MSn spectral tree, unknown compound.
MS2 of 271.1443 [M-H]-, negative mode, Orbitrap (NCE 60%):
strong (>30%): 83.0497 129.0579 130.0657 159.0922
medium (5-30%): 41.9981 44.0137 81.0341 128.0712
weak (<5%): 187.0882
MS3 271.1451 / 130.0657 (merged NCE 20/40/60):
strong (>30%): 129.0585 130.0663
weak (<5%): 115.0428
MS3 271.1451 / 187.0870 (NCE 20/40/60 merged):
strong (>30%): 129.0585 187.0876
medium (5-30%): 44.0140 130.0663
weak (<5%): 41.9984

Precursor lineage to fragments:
C16H19N2O2-, minus C7H11NO2 gives C9H8N-
C16H19N2O2-, minus C5H8O gives C11H11N2O-
Predicted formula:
C16H20N2O2
SMILES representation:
O=C(NCCc1ccc2[nH]ccc2c1)C1(O)CCCC1
